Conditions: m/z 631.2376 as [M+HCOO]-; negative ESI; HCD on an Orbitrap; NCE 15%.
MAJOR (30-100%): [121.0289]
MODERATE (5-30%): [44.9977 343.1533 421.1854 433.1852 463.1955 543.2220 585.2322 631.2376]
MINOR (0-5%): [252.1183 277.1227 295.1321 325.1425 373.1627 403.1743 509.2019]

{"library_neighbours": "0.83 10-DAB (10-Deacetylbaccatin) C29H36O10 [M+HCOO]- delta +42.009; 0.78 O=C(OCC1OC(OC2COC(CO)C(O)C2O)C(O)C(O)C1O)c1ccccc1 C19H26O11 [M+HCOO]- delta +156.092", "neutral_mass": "586.2414", "formula": "C31H38O11", "precursor_ion": "C32H39O13-", "neutral_losses": "CH2O2 (formic acid from the adduct) to 585.2322", "class": "Prenol lipids / Diterpenoids", "groups": "ester; ketone; alcohol; benzene ring", "smiles": "CC(=O)OC1C(=O)C2(C)C(O)CC3OCC3(OC(C)=O)C2C(OC(=O)c2ccccc2)C2(O)CC(O)C(C)=C1C2(C)C", "name": "Baccatin III", "reported_from": "Taxus cuspidata, Taxus baccata, Taxus wallichiana and others"}
